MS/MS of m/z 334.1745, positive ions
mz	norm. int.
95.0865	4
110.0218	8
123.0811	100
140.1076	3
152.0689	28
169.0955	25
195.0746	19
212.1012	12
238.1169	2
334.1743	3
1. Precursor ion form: [M+H]+
2. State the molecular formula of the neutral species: C15H22F3N3O2
3. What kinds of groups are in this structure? tertiary amine, urea, pyrrolidine, furan, trifluoromethyl
4. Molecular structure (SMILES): Cc1cc(C(C)NC(=O)NC2CCN(CC(F)(F)F)C2)c(C)o1
5. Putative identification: 1-[1-(2,5-dimethylfuran-3-yl)ethyl]-3-[1-(2,2,2-trifluoroethyl)pyrrolidin-3-yl]urea
6. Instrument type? Bruker timsTOF Pro 2
7. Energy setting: stepped 20/40/60 eV
8. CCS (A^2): 173.8
